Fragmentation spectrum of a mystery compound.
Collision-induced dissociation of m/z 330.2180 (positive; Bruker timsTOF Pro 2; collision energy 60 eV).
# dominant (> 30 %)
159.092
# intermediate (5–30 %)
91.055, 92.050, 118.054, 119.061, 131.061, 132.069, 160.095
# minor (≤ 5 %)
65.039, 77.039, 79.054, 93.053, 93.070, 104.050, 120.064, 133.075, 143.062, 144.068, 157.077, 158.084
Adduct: [M+H]+
Fragments: 159.092 C10H11N2+, 132.069 C8H8N2+, 131.061 C8H7N2+, 119.061 C7H7N2+, 92.050 C6H6N+
Formula: C19H27N3O2
Rdbe: 8
Smiles: CCC(NC(=O)CCCC1CCOCC1)c1nc2ccccc2[nH]1
